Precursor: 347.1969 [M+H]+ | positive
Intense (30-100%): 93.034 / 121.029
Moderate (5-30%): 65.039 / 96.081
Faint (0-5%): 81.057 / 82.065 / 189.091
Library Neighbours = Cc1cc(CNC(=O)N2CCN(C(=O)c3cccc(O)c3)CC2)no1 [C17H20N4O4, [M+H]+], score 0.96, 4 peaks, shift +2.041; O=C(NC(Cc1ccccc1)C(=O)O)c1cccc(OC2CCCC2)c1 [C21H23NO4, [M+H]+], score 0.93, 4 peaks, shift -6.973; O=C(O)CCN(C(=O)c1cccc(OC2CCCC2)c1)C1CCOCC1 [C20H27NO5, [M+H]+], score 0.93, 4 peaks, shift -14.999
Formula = C19H26N2O4
Rdbe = 8
Smiles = NC(=O)CC1(O)CCCN(C(=O)c2cccc(OC3CCCC3)c2)C1
Instrument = Bruker timsTOF Pro 2
Collision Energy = 60 eV
Ccs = 189.5
